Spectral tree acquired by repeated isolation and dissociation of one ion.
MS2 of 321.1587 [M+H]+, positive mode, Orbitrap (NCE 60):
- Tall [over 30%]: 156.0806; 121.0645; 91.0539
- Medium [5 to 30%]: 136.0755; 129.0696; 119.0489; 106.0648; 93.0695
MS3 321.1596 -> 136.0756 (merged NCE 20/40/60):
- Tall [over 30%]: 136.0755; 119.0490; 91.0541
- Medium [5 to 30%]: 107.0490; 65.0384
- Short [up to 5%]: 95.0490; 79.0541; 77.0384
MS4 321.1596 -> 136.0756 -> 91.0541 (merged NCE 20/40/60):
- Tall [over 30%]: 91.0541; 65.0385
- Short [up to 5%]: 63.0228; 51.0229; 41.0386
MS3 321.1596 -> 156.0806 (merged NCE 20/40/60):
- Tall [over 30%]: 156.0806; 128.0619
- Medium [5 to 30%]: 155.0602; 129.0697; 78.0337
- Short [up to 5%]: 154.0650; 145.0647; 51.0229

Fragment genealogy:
C20H21N2O2+ -(C12H11NO)-> C8H10NO+ -(CH3NO)-> C7H7+
C20H21N2O2+ -(C9H11NO2)-> C11H10N+
1. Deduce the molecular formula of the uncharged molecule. C20H20N2O2
2. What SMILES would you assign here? O=C(NCCc1ccc(O)cc1)C(c1ccccc1)n1cccc1
